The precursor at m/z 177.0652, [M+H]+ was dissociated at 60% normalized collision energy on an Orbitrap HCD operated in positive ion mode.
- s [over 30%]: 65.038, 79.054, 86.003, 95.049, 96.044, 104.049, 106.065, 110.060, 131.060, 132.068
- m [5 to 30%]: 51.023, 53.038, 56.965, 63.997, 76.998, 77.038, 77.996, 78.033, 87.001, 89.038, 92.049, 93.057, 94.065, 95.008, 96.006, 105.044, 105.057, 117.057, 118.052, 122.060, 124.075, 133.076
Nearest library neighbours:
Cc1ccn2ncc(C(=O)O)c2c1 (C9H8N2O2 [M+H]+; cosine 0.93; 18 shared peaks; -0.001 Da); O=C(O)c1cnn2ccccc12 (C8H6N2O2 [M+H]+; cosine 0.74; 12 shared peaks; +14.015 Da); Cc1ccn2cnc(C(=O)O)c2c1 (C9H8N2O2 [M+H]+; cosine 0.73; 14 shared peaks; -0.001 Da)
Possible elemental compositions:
C4H9ClN6 (+1.1 ppm), C9H8N2O2 (-3.7 ppm)
Empirical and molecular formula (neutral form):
C9H8N2O2
SMILES:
Cc1cccn2ncc(C(=O)O)c12
Name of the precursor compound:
4-Methylpyrazolo[1,5-a]pyridine-3-carboxylic acid
